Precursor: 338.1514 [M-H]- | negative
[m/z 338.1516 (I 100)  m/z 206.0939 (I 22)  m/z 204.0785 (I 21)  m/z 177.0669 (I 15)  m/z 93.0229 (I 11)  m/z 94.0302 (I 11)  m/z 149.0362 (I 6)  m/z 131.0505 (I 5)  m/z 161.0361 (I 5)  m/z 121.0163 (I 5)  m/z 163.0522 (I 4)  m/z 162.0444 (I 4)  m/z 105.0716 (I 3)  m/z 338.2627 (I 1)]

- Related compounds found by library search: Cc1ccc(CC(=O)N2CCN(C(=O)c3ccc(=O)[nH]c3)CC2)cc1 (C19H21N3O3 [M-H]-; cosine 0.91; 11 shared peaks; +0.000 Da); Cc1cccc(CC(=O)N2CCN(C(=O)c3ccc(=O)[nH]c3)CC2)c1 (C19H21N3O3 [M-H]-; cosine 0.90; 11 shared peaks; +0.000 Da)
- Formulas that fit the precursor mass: C19H21N3O3 (+1.1 ppm), C13H27Cl2N5O (-1.7 ppm), C12H18FN9O2 (+5.7 ppm); 45 CHNOPSFCl formulas within 10 ppm
- Which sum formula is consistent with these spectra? C19H21N3O3
- Can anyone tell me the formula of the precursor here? C19H20N3O3-
- Which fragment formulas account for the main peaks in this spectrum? 206.0939 C10H12N3O2-, 204.0785 C10H10N3O2-, 177.0669 C9H9N2O2-
- Putative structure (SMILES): Cc1ccccc1CC(=O)N1CCN(C(=O)c2ccc(=O)[nH]c2)CC1
- Instrument: Bruker timsTOF Pro 2
- Energy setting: stepped 20/40/60 eV
- Collision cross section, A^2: 193.8
